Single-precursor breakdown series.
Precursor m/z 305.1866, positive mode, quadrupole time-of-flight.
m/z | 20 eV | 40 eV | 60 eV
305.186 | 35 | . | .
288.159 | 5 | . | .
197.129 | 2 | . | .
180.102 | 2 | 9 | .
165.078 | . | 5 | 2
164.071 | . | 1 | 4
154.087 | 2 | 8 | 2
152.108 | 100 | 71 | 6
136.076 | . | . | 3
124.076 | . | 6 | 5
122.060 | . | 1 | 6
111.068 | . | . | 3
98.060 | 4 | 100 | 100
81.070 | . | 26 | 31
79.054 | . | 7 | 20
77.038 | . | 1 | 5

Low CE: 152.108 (C9H14NO+) most intense. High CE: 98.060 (C5H8NO+) most intense.
Adduct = [M+H]+
Fragments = 152.108 C9H14NO+; 98.060 C5H8NO+; 81.070 C6H9+; 79.054 C6H7+
Formula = C17H24N2O3
Smiles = COc1cc(NCCNC(=O)C2CC=CCC2)cc(OC)c1
Name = N-{2-[(3,5-dimethoxyphenyl)amino]ethyl}cyclohex-3-ene-1-carboxamide
